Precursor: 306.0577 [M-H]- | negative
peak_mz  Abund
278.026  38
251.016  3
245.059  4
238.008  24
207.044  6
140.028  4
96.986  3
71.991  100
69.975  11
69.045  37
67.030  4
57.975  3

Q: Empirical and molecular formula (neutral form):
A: C13H14ClN5S
Q: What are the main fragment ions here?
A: 278.026 C11H9ClN5S-; 238.008 C9H7ClN4S-; 71.991 C2H2NS-
Q: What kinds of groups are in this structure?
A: aniline nitrogen; nitrile; thioether; benzene ring; aryl chloride
Q: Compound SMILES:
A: C(Nc1ccc(Cl)cc1)c1nnc(SCC#N)n1CC
Q: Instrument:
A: Orbitrap ID-X
Q: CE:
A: 30% (normalized)
